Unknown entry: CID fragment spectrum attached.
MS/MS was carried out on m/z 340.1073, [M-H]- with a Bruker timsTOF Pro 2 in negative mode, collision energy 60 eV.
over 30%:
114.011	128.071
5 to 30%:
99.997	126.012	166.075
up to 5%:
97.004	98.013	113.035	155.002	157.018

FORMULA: C15H20ClN3O4
SMILES: C1CC(C(=O)O)CCN1C(=O)CN(C)C(=O)c1cc(Cl)cn1C
